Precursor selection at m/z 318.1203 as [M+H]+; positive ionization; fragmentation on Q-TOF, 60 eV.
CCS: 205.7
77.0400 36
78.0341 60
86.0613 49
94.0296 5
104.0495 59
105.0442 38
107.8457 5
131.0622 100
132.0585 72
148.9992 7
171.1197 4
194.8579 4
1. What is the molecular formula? C14H15N5O4
2. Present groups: carboxylic acid; amide; benzene ring; morpholine
3. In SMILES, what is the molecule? O=C(O)C1COCCN1C(=O)Cc1ccc(-n2cnnn2)cc1
4. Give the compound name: 4-{2-[4-(1H-1,2,3,4-tetrazol-1-yl)phenyl]acetyl}morpholine-3-carboxylic acid
